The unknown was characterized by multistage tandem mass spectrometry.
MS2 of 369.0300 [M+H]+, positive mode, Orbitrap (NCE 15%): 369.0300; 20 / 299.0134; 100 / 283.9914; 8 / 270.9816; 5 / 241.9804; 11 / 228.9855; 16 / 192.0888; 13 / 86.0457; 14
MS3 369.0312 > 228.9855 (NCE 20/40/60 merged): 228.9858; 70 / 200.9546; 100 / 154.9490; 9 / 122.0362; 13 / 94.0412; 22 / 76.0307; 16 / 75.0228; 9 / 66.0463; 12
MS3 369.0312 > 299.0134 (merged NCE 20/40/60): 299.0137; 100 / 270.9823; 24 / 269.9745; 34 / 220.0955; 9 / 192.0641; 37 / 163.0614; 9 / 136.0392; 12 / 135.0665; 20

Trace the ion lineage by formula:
C12H14BrN6O3+ -(C3H4N6O)-> C9H10BrO2+
{"formula": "C12H13BrN6O3", "smiles": "CCOc1cc(C=Nn2nnnc2N)c(Br)cc1OC(C)=O"}
